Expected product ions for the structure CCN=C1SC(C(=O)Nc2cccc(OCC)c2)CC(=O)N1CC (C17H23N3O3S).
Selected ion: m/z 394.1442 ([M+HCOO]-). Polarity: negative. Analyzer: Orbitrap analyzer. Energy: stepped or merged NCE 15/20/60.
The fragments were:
[44.9977,46]
[98.0605,70] C5H8NO-
[107.0370,37] C6H5NO-
[131.0641,999] C5H11N2S-
[136.0761,70] C8H10NO-
[250.0534,688] C12H12NO3S-
[348.1378,449] C17H22N3O3S-
